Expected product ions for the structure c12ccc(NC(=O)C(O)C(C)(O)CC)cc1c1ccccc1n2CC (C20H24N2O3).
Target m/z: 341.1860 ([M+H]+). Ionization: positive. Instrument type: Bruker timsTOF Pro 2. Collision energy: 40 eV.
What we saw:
abundant, above 30% of base peak	209.1078
less abundant, 5-30%	208.0635, 237.1024, 209.0699, 211.1208, 249.1020, 181.0763
low abundance, below 5%	276.1258, 195.0993, 261.1021, 182.0866, 180.0784, 305.1645, 194.0916
CCS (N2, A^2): 189.6
